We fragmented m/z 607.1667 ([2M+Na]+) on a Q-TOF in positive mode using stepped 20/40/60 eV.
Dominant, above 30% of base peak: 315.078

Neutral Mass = 292.0882
Formula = C14H16N2O3S
